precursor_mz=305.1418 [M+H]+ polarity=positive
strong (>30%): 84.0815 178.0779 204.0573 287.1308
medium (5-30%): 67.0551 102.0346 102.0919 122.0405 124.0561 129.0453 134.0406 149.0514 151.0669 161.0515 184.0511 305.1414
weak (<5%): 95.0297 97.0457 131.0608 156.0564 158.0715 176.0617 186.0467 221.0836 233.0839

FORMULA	C15H17FN4O2
SMILES	O=C(NCC1CC(O)C1)Nc1cnn(-c2ccccc2F)c1
INSTRUMENT	Bruker timsTOF Pro 2
COLLISION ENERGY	20/40/60 eV combined
